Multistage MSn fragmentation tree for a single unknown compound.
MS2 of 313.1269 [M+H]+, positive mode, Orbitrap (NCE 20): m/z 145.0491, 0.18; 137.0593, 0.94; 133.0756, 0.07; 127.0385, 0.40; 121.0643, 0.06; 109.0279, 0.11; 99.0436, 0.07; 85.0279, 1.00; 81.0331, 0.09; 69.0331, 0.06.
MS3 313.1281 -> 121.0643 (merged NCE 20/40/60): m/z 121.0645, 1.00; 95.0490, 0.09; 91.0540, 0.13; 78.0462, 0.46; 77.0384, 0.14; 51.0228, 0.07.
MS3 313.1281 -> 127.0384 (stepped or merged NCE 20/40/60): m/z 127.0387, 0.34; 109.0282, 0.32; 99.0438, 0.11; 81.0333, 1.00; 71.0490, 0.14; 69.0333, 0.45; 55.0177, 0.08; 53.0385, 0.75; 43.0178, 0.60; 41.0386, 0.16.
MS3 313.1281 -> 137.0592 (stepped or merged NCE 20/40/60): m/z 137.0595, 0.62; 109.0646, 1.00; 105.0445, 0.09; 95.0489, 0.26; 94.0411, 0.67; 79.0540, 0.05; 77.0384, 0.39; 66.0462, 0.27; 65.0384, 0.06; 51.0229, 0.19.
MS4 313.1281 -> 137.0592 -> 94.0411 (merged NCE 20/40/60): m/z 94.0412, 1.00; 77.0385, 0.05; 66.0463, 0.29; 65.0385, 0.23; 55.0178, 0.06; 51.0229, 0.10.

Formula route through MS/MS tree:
C15H21O7+ -(C7H12O6)-> C8H9O+
C15H21O7+ -(C9H14O4)-> C6H7O3+
C15H21O7+ -(C7H12O5)-> C8H9O2+ -(C2H3O)-> C6H6O+
1. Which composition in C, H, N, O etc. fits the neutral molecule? C15H20O7
2. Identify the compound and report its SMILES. COc1ccc(C2OCC3OC(OC)C(O)C(O)C3O2)cc1
